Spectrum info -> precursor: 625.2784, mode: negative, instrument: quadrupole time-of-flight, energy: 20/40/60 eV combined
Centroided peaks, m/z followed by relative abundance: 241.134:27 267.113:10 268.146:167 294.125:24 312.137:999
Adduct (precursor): [2M-H]-
Formula: C17H19N3O3
Best-matching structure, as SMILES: C1CC(C(=O)O)CC(C(=O)Nc2cnn(-c3ccccc3)c2)C1
